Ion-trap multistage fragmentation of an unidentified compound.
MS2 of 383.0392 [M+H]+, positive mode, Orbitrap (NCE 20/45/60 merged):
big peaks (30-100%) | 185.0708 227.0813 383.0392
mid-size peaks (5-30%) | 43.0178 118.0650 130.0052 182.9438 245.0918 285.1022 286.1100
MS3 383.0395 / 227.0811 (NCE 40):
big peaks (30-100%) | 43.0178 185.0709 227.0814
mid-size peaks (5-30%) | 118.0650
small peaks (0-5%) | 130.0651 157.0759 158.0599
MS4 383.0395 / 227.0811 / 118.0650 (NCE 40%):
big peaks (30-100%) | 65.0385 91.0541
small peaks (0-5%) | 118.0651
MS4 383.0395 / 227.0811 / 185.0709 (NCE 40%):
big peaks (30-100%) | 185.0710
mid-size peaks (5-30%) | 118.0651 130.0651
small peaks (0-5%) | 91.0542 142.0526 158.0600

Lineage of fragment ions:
C19H16BrN2O2+, minus C6H5Br gives C13H11N2O2+, minus C2H2O gives C11H9N2O+
Question: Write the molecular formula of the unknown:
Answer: C19H15BrN2O2
Question: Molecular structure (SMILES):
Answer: CC(=O)c1nn(-c2cccc(C)c2)cc1C(=O)c1cccc(Br)c1
Question: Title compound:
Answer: 1-[4-(3-bromobenzoyl)-1-(3-methylphenyl)-1H-pyrazol-3-yl]ethanone
